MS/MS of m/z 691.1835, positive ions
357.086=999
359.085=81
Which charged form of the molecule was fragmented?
[2M+Na]+
MONOISOTOPIC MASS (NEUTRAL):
334.0963
Give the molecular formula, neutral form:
C14H17F3N2O2S
Instrument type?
Bruker timsTOF Pro 2
CE:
40 eV
Collision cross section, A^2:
247.8
